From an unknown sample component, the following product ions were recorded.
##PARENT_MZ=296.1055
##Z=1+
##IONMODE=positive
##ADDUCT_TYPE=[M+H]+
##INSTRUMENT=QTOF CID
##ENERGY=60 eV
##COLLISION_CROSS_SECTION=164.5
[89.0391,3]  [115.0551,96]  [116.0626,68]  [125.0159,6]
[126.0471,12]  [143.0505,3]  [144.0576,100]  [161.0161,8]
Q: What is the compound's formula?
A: C15H18ClNO3
Q: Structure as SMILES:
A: c1(C2CC2C(=O)N(CC)CCC(=O)O)ccccc1Cl
